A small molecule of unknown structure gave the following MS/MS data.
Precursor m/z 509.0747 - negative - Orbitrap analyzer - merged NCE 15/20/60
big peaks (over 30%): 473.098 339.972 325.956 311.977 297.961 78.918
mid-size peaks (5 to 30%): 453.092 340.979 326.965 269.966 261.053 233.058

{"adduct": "[M+Cl]-", "neutral_mass": "474.1067", "precursor_ion": "C22H24BrClFN4O2-", "fragments": "473.098 C22H23BrFN4O2-, 325.956 C14H5BrN3O2-, 78.918 Br-", "neutral_losses": "ClH (hydrogen chloride) to 473.098", "diagnostic_ions": "78.918 = bromide", "formula": "C22H24BrFN4O2", "rdbe": "12", "class": "Diazanaphthalenes / Benzodiazines", "groups": "methoxy, tertiary amine, aniline nitrogen, benzene ring, piperidine, pyrimidine, aryl fluoride", "name": "Vandetanib", "smiles": "COc1cc2c(Nc3ccc(Br)cc3F)ncnc2cc1OCC1CCN(C)CC1"}
